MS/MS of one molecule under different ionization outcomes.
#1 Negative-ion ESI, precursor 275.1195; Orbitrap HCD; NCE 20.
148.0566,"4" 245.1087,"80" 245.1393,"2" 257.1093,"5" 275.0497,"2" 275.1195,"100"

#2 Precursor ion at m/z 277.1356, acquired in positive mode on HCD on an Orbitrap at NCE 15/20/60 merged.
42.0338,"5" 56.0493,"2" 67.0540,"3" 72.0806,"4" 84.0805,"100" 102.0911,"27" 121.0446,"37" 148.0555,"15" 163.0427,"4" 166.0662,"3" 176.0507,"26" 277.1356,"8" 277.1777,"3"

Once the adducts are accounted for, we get 276.1268 from 275.1195 as [M-H]-; 276.1283 from 277.1356 as [M+H]+.
1. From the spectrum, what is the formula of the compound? C15H17FN2O2
2. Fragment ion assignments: from the [M-H]- precursor, 257.1093 C15H14FN2O-, 245.1087 C14H14FN2O-, 148.0566 C9H7FN-
3. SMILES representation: Cc1cc(F)cc2[nH]c(C(=O)NC3(CCO)CC3)cc12
